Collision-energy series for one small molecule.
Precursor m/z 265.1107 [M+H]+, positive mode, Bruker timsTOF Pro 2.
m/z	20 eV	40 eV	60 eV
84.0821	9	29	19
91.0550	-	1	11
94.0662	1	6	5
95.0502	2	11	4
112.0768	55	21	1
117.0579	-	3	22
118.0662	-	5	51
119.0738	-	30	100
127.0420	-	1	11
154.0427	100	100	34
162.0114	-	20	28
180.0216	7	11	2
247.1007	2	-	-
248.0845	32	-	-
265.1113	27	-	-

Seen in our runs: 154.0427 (C8H9ClN+) tops the low-energy scan, 119.0738 (C8H9N+) tops the high-energy scan.
Question: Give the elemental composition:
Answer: C14H17ClN2O
Question: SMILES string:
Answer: NC1CCCC1C(=O)N1CCc2ccc(Cl)cc21
